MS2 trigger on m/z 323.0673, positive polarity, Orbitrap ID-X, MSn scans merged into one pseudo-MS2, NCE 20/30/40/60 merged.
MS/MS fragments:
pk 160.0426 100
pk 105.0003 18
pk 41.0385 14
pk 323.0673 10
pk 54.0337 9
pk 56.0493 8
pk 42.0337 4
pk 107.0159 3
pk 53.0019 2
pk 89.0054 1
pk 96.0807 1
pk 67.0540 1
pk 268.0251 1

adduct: [M+H]+
precursor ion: C12H14F3N2O3S+
fragments: 160.0426 C6H10NO2S+; 105.0003 C3H5O2S+; 56.0493 C3H6N+; 54.0337 C3H4N+; 41.0385 C3H5+
formula: C12H13F3N2O3S
rdbe: 6
smiles: O=S(=O)(C1CC1)N1CC(Oc2ccnc(C(F)(F)F)c2)C1
